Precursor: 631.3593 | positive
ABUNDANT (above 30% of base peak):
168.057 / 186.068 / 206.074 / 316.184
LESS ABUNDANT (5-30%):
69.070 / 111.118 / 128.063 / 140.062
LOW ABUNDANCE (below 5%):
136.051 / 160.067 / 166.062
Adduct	[2M+H]+
Formula	C15H23F2N3O2
Precursor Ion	C30H47F4N6O4+
Fragments	316.184 C15H24F2N3O2+; 206.074 C7H10F2N3O2+; 186.068 C7H9FN3O2+; 168.057 C7H7FN3O+; 111.118 C8H15+
Smiles	CCC1CCCCC1OCC(=O)Nc1c(C(F)F)n[nH]c1C
Name	N-[3-(difluoromethyl)-5-methyl-1H-pyrazol-4-yl]-2-[(2-ethylcyclohexyl)oxy]acetamide
Instrument	Bruker timsTOF Pro 2
Collision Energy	stepped 20/40/60 eV
Ccs	254.8
